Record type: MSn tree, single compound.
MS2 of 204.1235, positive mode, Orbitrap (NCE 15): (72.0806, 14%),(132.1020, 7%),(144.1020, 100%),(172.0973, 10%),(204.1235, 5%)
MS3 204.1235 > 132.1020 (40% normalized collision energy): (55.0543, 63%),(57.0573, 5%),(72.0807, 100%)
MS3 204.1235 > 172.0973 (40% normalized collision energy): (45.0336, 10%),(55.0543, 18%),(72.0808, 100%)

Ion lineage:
C9H18NO4+ -(C3H4O2)-> C6H14NO2+
C9H18NO4+ -(CH4O)-> C8H14NO3+
- What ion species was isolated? [M+H]+
- So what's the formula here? C9H17NO4
- Is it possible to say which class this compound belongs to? Amino acids, peptides, and analogues
- Give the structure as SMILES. COC(=O)C(NC(=O)C(C)O)C(C)C
